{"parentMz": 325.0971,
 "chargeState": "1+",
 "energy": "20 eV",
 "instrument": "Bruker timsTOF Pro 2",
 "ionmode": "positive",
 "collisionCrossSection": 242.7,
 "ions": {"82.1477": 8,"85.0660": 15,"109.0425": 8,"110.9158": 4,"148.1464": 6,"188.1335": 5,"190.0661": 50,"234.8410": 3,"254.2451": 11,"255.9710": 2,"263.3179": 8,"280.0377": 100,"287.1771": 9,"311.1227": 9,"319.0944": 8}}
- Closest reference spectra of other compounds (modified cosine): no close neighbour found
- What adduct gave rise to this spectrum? [M+H]+
- Possible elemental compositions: C13H16N4O4S (+1.8 ppm), C11H18F2N4OS2 (+2.5 ppm), C16H12F4N2O (+3.8 ppm), C12H21Cl2F3O2 (+8.5 ppm), C16H18FO4P (-8.8 ppm); 72 CHNOPSFCl formulas within 10 ppm
- What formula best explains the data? C13H16N4O4S
- Write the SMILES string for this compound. CN(C)S(=O)(=O)Nc1ccc(-c2nn(C)cc2C(=O)O)cc1
